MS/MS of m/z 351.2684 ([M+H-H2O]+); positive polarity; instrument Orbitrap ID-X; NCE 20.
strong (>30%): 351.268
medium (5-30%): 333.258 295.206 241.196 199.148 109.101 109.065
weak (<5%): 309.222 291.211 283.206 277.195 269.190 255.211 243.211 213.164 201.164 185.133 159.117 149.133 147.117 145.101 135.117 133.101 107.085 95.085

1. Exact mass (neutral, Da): 368.2715
2. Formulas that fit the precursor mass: C25H36O2 (+0.4 ppm), C18H36N6S (-1.4 ppm), C20H37ClN4 (+2.8 ppm), C20H36F4O (+4.0 ppm), C15H37FN6OS (-4.5 ppm); 11 CHNOPSFCl formulas within 5 ppm
3. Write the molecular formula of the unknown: C25H36O2
4. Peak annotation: 333.258 C25H33+, 295.206 C21H27O+, 243.211 C18H27+, 241.196 C18H25+, 213.164 C16H21+, 199.148 C15H19+, 109.101 C8H13+, 109.065 C7H9O+
5. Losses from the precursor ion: H2O (water) to 333.258
6. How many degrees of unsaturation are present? 8
7. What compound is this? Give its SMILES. CC(C)=CC=CC(C)C1CCC2(C)CC3C(C)=CC(=O)C3C(CO)=CCC12
8. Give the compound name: (6a)-21,21-O-dihydroophiobolin G
9. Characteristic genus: Aspergillus
